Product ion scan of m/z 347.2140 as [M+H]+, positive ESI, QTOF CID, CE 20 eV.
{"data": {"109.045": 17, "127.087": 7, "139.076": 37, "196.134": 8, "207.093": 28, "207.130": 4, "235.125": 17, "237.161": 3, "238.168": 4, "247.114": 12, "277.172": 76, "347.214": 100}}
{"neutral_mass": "346.2057", "formula": "C20H27FN2O2", "precursor_ion": "C20H28FN2O2+", "fragments": "277.172 C16H22FN2O+; 235.125 C13H16FN2O+; 207.130 C12H16FN2+; 207.093 C11H12FN2O+; 196.134 C11H18NO2+; 139.076 C8H11O2+; 127.087 C6H11N2O+; 109.045 C7H6F+", "diagnostic_ions": "109.045 = fluorobenzyl", "groups": "amide; tertiary amine; benzene ring; aryl fluoride", "smiles": "c1cc(CN2CCCN(C(=O)C3CCOC3C(=C)C)CC2)ccc1F"}
